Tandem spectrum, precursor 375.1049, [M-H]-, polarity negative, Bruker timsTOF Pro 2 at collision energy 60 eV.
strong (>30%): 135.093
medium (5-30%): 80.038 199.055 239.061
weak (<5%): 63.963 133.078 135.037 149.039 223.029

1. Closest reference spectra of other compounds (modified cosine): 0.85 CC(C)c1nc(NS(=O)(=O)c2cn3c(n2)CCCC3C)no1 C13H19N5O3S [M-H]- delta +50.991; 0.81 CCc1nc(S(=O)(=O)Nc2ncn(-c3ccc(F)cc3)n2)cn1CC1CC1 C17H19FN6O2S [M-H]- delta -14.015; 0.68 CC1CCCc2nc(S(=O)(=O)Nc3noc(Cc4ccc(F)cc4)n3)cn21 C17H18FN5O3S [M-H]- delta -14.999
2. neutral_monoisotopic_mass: 376.1118
3. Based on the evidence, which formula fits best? C16H17FN6O2S
4. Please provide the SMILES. CC1CCCc2nc(S(=O)(=O)Nc3ncn(-c4ccc(F)cc4)n3)cn21
